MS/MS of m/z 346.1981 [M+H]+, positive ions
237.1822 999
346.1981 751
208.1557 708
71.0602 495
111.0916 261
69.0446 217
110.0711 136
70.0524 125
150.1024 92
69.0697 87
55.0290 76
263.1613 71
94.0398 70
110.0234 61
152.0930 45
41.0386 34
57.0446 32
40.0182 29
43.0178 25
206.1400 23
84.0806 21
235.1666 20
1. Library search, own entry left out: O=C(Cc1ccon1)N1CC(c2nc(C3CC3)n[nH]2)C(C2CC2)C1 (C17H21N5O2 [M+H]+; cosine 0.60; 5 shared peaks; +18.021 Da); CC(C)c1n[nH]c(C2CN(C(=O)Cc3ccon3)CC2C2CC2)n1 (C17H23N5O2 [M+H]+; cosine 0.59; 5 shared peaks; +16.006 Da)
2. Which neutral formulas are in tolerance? C16H31N3OS2 (-0.1 ppm), C16H23N7O2 (-1.4 ppm), C9H28FN9S2 (+4.4 ppm); 18 CHNOPSFCl formulas within 5 ppm
3. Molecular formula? C16H23N7O2
4. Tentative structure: Cc1oncc1C(=O)NCc1nc(N(C)C)nc(N2CCCCC2)n1
5. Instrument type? Orbitrap ID-X, MSn scans merged into one pseudo-MS2
6. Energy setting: merged NCE 20/40/45/60
